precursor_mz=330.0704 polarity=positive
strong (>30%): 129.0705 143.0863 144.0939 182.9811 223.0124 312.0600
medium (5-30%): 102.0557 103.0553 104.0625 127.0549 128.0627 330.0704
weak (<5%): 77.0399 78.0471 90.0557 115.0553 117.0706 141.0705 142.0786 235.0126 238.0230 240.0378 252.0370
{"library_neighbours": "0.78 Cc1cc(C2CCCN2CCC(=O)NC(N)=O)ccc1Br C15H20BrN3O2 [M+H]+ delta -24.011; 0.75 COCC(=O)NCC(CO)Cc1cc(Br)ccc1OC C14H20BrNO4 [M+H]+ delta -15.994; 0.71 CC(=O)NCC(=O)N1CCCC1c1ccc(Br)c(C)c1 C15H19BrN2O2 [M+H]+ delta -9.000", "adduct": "[M+H]+", "neutral_mass": "329.0627", "formula": "C14H20BrNO3", "smiles": "COCC(=O)NCC(CO)Cc1cccc(Br)c1C", "name": "N-{2-[(3-bromo-2-methylphenyl)methyl]-3-hydroxypropyl}-2-methoxyacetamide", "instrument": "Bruker timsTOF Pro 2", "collision_energy": "20/40/60 eV combined", "ccs": "164.2"}
